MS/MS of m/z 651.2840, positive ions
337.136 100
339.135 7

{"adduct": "[2M+Na]+", "formula": "C15H23FN2O2S", "instrument": "Bruker timsTOF Pro 2", "collision_energy": "20 eV", "ccs": "253.4"}
